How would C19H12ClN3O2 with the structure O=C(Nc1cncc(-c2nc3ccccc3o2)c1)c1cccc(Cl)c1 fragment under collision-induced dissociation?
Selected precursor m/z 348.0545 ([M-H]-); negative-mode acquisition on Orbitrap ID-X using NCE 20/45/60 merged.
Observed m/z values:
Mass         Int.         annotation
--------------------------------------
41.9980      8            CNO-
118.0293     5            C7H4NO-
144.0199     6
210.0665     6            C12H8N3O-
236.0459     21           C13H6N3O2-
321.0432     3
348.0539     100          C19H11ClN3O2-
